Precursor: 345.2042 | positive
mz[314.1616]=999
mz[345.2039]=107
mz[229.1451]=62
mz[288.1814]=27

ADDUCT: [M+H]+
NEUTRAL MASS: 344.1961
FORMULA: C17H24N6O2
PRECURSOR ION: C17H25N6O2+
SMILES: CNC(=O)NC(=O)CCN1CCCN(c2nc3ccccc3[nH]2)CC1
INSTRUMENT: Bruker timsTOF Pro 2
COLLISION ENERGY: 20 eV
CCS: 180.6
